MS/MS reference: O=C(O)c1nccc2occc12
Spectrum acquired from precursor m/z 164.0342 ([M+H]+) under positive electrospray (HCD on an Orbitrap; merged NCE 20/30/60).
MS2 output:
ABUNDANT, above 30% of base peak: 136.039 [C7H6NO2+],164.034 [C8H6NO3+]. LESS ABUNDANT, 5-30%: 63.023,90.033 [C6H4N+],118.028 [C7H4NO+]. LOW ABUNDANCE, below 5%: 81.033,108.044,146.024 [C8H4NO2+].
